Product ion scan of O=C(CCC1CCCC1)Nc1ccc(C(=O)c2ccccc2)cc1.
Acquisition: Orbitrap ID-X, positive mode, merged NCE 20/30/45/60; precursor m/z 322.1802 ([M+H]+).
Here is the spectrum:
large [30-100%] | 105.0331 [C7H5O+]	120.0440 [C7H6NO+]	198.0913 [C13H12NO+]	322.1802 [C21H24NO2+]
medium [5-30%] | 79.0538 [C6H7+]	95.0487 [C6H7O+]
small [0-5%] | 55.0539 [C4H7+]	77.0383 [C6H5+]	92.0491 [C6H6N+]	107.0852 [C8H11+]	121.0281	199.0753 [C13H11O2+]
